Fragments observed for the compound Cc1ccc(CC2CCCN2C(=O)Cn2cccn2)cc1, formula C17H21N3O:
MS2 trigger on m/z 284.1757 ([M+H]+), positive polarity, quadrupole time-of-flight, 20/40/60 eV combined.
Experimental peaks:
m/z 284.176|100%(C17H22N3O+) 266.166|4%(C17H20N3+) 176.144|3%(C12H18N+) 159.117|29%(C12H15+) 144.094|4%(C11H12+) 138.067|14%(C6H8N3O+) 131.086|11%(C10H11+) 129.070|7%(C10H9+) 128.062|2%(C10H8+) 126.067|8%(C5H8N3O+) 117.070|3%(C9H9+) 116.062|3%(C9H8+) 115.054|4%(C9H7+) 109.040|4%(C5H5N2O+) 105.070|81%(C8H9+) 103.054|7%(C8H7+) 91.054|7%(C7H7+) 81.045|47%(C4H5N2+) 79.054|9%(C6H7+) 77.039|9%(C6H5+).
